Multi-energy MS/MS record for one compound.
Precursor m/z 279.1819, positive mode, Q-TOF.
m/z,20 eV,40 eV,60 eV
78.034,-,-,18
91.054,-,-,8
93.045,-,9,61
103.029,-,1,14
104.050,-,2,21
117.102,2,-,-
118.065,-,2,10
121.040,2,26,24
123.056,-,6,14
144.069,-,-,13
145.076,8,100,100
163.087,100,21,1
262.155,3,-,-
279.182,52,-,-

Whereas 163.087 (C9H11N2O+) is the most intense fragment under gentle conditions, 145.076 (C9H9N2+) prevails under harsh ones.
Adduct: [M+H]+
Fragments: 163.087 C9H11N2O+, 145.076 C9H9N2+, 144.069 C9H8N2+, 123.056 C6H7N2O+, 121.040 C6H5N2O+, 118.065 C8H8N+, 104.050 C7H6N+, 103.029 C6H3N2+
Formula: C14H22N4O2
Smiles: O=C(c1cccnc1NC(C)C)N(CC(N)=O)C(C)C
Name: 2-[N-(propan-2-yl)-1-{2-[(propan-2-yl)amino]pyridin-3-yl}formamido]acetamide
